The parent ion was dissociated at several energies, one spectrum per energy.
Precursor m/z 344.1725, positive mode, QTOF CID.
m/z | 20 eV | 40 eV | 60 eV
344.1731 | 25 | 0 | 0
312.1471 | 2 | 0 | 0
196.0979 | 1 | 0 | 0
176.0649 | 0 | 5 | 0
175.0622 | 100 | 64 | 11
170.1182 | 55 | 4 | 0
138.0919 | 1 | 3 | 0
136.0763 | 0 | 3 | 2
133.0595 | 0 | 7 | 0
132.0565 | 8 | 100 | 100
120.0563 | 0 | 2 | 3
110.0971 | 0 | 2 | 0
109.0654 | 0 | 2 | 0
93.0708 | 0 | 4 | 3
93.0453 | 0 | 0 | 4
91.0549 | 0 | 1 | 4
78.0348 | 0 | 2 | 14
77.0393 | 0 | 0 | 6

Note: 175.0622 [C8H7N4O+] is the top peak at low CE, replaced by 132.0565 [C7H6N3+] once the energy is high.
Adduct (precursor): [M+H]+. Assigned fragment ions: 175.0622 C8H7N4O+; 170.1182 C9H16NO2+; 132.0565 C7H6N3+; 78.0348 C5H4N+. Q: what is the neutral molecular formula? C17H21N5O3. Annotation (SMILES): COC(=O)C1CC12CCN(C(=O)NCc1nnc3ccccn13)CC2.
